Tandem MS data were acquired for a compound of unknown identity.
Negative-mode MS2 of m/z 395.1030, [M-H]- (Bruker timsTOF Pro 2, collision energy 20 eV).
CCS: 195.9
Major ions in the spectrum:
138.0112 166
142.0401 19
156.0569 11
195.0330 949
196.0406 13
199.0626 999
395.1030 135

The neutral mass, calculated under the [M-H]- assumption, is 395.1030 + 1.0073 = 396.1103 Da.
Formula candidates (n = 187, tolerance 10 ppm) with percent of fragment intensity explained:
C16H20N4O6S -0.2 ppm, 100%
C19H17ClN6O2 +0.3 ppm, 100%
C18H17N6O3P +0.8 ppm, 100%
C14H14F2N8O4 -0.8 ppm, 100%
C24H16N2O4 -1.8 ppm, 100%
Product-ion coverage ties C19H17ClN6O2 with C24H16N2O4; formula assigned as C19H17ClN6O2 (+0.3 ppm, RDBE 14).
Top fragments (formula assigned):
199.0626 C10H7N4O-, loss of C9H9ClN2O
195.0330 C9H8ClN2O-, loss of C10H8N4O
138.0112 C7H5ClN-, loss of C12H11N5O2
Substructure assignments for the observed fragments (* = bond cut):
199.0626 *c1nnc2n(C)c(=O)c3ccccc3n12
195.0330 *CNc1ccc(C(=O)NC)c(Cl)c1
138.0112 *CNc1ccc(*)c(Cl)c1
Verdict: CNC(=O)c1ccc(NCc2nnc3n(C)c(=O)c4ccccc4n23)cc1Cl (formula C19H17ClN6O2).
